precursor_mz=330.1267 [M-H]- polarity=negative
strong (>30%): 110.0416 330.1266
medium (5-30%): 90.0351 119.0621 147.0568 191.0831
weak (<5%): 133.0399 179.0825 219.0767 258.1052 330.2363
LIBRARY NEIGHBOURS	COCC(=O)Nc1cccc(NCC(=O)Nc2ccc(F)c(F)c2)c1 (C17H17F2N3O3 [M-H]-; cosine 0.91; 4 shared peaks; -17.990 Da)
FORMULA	C17H18FN3O3
FRAGMENTS	219.0767 C11H11N2O3-; 191.0831 C10H11N2O2-; 179.0825 C9H11N2O2-; 147.0568 C8H7N2O-; 110.0416 C6H5FN-; 90.0351 C6H4N-
GROUPS	amide, methoxy, aniline nitrogen, benzene ring, aryl fluoride
NAME	N-(3-fluorophenyl)-2-{[3-(2-methoxyacetamido)phenyl]amino}acetamide
SMILES	COCC(=O)Nc1cccc(NCC(=O)Nc2cccc(F)c2)c1
INSTRUMENT	Bruker timsTOF Pro 2
COLLISION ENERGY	20/40/60 eV combined
CCS	187.8
